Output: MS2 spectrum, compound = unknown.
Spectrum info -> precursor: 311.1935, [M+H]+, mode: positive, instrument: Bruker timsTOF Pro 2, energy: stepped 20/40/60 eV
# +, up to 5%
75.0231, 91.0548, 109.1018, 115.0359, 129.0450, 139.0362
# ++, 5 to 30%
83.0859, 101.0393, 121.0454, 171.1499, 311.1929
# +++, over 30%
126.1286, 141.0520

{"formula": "C17H24F2N2O", "groups": "amide, primary amine, benzene ring, aryl fluoride", "smiles": "CC(NC(=O)C(N)CC1CCCCC1)c1ccc(F)c(F)c1"}
